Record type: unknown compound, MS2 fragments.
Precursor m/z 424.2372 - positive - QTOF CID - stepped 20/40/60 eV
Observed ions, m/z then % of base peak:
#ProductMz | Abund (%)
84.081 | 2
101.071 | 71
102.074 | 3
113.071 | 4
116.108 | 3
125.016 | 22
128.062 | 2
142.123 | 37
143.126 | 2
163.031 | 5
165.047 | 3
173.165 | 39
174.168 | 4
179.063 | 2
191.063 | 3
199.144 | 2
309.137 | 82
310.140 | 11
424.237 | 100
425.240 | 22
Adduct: [M+H]+
Neutral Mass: 423.2289
Precursor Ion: C22H35ClN3O3+
Formula: C22H34ClN3O3
Smiles: CC1CN(CCN(C)C(=O)NCC2(c3ccc(Cl)cc3)CCOCC2)CC(C)O1
Name: 1-{[4-(4-chlorophenyl)oxan-4-yl]methyl}-3-{2-[(2R,6S)-2,6-dimethylmorpholin-4-yl]ethyl}-3-methylurea
